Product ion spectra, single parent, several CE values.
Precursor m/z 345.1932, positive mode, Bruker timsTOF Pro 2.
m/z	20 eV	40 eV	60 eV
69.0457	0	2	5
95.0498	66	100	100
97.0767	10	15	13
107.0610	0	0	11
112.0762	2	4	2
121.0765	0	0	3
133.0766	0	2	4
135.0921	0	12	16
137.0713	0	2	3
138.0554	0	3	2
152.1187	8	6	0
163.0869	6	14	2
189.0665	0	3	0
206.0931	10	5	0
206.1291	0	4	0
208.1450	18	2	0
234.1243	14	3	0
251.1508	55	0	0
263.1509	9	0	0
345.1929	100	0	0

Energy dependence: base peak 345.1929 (C18H25N4O3+) at low CE -> 95.0498 (C6H7O+) at high CE.
Q: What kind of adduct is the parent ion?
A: [M+H]+
Q: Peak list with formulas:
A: 251.1508 C12H19N4O2+, 234.1243 C12H16N3O2+, 208.1450 C11H18N3O+, 206.0931 C10H12N3O2+, 163.0869 C9H11N2O+, 135.0921 C8H11N2+, 107.0610 C6H7N2+, 97.0767 C5H9N2+
Q: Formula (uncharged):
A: C18H24N4O3
Q: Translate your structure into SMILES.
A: CCN1C(=O)CC(C(=O)NCc2ccc(C)o2)C1c1nccn1CC
